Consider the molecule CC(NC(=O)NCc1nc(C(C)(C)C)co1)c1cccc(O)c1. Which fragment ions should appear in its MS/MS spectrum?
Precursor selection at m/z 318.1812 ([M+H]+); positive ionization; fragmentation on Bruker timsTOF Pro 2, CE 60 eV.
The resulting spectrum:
strong (>30%): 77.039 [C6H5+] 91.055 [C7H7+] 93.070 [C7H9+] 103.055 [C8H7+] 110.097 [C7H12N+] 121.065 [C8H9O+] 126.092 [C7H12NO+]
medium (5-30%): 111.068 [C6H9NO+] 138.092 [C8H12NO+]
weak (<5%): 70.030 [C3H4NO+] 94.066 [C6H8N+] 95.075 [C6H9N+] 102.047 [C8H6+] 110.061 [C6H8NO+]
